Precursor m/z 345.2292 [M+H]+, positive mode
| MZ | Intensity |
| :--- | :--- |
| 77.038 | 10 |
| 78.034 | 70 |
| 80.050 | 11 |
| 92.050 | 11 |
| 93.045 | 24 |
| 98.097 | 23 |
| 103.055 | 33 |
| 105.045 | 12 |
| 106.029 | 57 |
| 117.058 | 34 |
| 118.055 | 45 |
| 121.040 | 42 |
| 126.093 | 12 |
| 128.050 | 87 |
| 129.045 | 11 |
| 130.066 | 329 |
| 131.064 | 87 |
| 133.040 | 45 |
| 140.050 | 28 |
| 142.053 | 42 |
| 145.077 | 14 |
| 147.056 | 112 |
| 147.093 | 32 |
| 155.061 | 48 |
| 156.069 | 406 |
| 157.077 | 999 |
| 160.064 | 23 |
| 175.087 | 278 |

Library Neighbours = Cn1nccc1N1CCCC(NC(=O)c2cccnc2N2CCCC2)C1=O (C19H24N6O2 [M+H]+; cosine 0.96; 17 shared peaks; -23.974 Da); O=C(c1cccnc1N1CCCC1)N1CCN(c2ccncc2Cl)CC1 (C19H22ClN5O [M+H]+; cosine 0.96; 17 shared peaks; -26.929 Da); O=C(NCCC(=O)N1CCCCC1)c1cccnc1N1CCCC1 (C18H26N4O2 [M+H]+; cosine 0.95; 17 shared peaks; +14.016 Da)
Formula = C19H28N4O2
Groups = amide; lactam; pyridine; pyrrolidine
Smiles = C1CCCN1c1ncccc1C(=O)NCCCN1CCCCCC1=O
Instrument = Bruker timsTOF Pro 2
Collision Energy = 60 eV
Ccs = 187.3
